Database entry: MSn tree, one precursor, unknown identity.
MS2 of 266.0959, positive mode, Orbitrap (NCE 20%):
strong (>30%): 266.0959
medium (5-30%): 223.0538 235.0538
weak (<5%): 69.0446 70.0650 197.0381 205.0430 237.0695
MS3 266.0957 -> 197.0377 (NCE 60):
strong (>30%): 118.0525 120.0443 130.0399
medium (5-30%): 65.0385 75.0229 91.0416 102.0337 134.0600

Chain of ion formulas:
C12H16N3O2S+ -(C4H7N)-> C8H9N2O2S+
Adduct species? [M+H]+
Anyone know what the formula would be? C12H15N3O2S
Putative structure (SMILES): CN(C1=NS(=O)(=O)c2ccccc21)C1CCNC1
